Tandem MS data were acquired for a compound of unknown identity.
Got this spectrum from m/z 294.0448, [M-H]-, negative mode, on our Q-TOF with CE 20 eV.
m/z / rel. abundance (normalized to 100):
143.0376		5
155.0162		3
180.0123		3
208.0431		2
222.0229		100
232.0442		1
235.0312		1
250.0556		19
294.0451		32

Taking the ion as [M-H]-, the neutral mass is 294.0448 + 1.0073 = 295.0521 Da.
Elemental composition C13H13NO5S (+2.1 ppm, RDBE 8), picked from 49 formulas within 10 ppm.
Product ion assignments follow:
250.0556 C12H12NO3S-, loss of carbon dioxide (CO2)
222.0229 C10H8NO3S-, loss of C3H4O2
Structure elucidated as c1(-c2ccc(S(C)(=O)=O)cc2)cnc(CCC(=O)O)o1; its formula is C13H13NO5S.
